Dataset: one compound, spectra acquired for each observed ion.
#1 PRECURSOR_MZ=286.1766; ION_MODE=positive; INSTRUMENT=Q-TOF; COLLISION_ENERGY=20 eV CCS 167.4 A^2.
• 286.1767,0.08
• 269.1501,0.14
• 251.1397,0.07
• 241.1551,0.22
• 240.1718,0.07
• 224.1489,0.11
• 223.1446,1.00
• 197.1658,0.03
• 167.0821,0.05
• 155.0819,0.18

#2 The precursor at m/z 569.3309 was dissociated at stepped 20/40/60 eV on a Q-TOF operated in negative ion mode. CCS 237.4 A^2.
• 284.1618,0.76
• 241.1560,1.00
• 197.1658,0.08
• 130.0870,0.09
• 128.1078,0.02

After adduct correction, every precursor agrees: 285.1693 from 286.1766 as [M+H]+, 285.1691 from 569.3309 as [2M-H]-.
1. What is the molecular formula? C13H23N3O4
2. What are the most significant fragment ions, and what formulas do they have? from the [M+H]+ precursor, 269.1501 C13H21N2O4+; 251.1397 C13H19N2O3+; 241.1551 C12H21N2O3+; 223.1446 C12H19N2O2+; 155.0819 C7H11N2O2+
3. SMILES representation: CC(C)CC(NC(=O)C1CCCN(C(N)=O)C1)C(=O)O
